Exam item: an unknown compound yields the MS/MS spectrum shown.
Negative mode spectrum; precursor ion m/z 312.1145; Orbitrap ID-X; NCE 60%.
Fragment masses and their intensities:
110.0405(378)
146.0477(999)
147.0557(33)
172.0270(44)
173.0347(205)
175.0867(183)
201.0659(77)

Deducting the [M-H]- adduct from the precursor gives 312.1145 + 1.0073 = 313.1218 Da.
Q: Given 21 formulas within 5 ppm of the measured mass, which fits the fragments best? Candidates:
C17H16FN3O2 -2.8 ppm, 100%
C12H19N5O3S +2.9 ppm, 100%
C8H18F2N7O2P -3.2 ppm, 98%
C9H18ClF2N7O -3.7 ppm, 98%
Candidates C17H16FN3O2 and C12H19N5O3S share identical fragment coverage; final call C17H16FN3O2 (-2.8 ppm, RDBE 11).
Reading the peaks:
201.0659 C11H9N2O2-, loss of C6H6FN
175.0867 C10H11N2O-, loss of C7H4FNO
173.0347 C9H5N2O2-, loss of C8H10FN
172.0270 C9H4N2O2-, loss of C8H11FN
147.0557 C8H7N2O-, loss of C9H8FNO
146.0477 C8H6N2O-, loss of C9H9FNO
110.0405 C6H5FN-, loss of C11H10N2O2
Substructures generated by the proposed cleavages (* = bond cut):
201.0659 *C(=O)Nc1ccc2c(c1)CC(=O)N2CC
175.0867 *Nc1ccc2c(c1)CC(=O)N2CC
173.0347 *C(=O)Nc1ccc2c(c1)CC(=O)N2*
172.0270 *C(=O)Nc1ccc2c(c1)CC(=O)N2*
In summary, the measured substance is CCN1C(=O)Cc2cc(NC(=O)Nc3ccc(F)cc3)ccc21, of composition C17H16FN3O2.
